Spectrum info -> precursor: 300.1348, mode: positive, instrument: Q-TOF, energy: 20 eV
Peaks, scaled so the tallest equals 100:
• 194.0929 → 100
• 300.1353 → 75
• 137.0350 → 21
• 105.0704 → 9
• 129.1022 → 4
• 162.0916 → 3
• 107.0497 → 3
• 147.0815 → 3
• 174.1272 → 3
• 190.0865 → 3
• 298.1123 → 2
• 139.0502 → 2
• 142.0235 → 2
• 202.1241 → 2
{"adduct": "[M+H]+", "formula": "C16H17N3O3", "smiles": "CC1CN(C(=O)c2ccc(=O)n(C)n2)Cc2ccccc2O1", "name": "2-methyl-6-(2-methyl-2,3,4,5-tetrahydro-1,4-benzoxazepine-4-carbonyl)-2,3-dihydropyridazin-3-one"}
